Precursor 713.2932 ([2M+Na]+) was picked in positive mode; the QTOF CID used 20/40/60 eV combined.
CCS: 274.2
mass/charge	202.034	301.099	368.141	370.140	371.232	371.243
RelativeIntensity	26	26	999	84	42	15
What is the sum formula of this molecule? C18H23N3O2S
Formula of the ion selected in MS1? C36H46N6NaO4S2+
